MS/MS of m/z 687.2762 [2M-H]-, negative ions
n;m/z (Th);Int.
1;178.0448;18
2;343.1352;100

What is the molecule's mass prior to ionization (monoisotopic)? 344.1419. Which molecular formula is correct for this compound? C16H20N6OS. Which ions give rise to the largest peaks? 343.1352 C16H19N6OS-, 178.0448 C8H8N3S-. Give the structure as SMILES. CCc1nc(NCc2nnc(C3CCOCC3)[nH]2)c2ccsc2n1. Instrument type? Bruker timsTOF Pro 2. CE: 40 eV. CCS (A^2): 271.6.
